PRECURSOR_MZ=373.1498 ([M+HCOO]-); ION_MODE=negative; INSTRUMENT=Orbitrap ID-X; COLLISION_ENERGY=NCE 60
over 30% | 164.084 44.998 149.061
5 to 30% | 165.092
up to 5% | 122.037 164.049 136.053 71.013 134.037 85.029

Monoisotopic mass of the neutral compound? 328.1522
Interpret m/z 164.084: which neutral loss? C7H13O7
Proposed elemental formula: C16H24O7
Please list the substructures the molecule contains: phenol; alcohol; glycoside; benzene ring
Annotated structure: Cc1cc(O)c(C(C)C)cc1OC1OC(CO)C(O)C(O)C1O
Which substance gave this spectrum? Zataroside B
